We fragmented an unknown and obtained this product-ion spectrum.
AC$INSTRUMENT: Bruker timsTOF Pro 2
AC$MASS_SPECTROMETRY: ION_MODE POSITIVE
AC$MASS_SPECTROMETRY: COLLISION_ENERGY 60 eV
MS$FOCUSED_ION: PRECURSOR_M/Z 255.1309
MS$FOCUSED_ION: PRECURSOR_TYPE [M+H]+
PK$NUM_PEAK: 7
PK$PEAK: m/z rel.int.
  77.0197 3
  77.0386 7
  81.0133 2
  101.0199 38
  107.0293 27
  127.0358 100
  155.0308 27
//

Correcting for [M+H]+, the parent compound comes out at 255.1309 - 1.0073 = 254.1236 Da.
Candidates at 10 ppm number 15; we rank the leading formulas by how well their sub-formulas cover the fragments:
C13H16F2N2O +2.2 ppm, 100%
C8H14N8O2 -1.4 ppm, 84%
C6H13F3N8 +8.2 ppm, 82%
C8H22N4OS2 +0.5 ppm, 77%
C10H23ClN2OS +6.5 ppm, 77%
The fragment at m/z 107.0293 argues against C8H14N8O2, since only C13H16F2N2O gives a fit, namely C7H4F+.
Preferred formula C13H16F2N2O -- +2.2 ppm, RDBE 6, strongest fragment support.
Key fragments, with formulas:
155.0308 C8H5F2O+, loss of C5H12N2
127.0358 C7H5F2+, loss of C6H12N2O
107.0293 C7H4F+, loss of C6H13FN2O
77.0386 C6H5+, loss of C7H12F2N2O; phenyl
Each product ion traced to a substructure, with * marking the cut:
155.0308 *C(=O)c1cc(F)c(C)cc1F
127.0358 *c1cc(F)c(C)cc1F
What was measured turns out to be Cc1cc(F)c(C(=O)NCC2CC(N)C2)cc1F, i.e. C13H16F2N2O.
